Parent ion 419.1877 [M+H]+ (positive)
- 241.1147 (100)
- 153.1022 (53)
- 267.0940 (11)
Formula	C21H24F2N4O3
Fragments	267.0940 C13H13F2N2O2+, 241.1147 C12H15F2N2O+, 153.1022 C8H13N2O+
Smiles	O=C(NCc1noc2c1CCCC2)NC1CCCN(Cc2ccc(F)cc2F)C1=O
Instrument	Orbitrap ID-X
Collision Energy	NCE 20
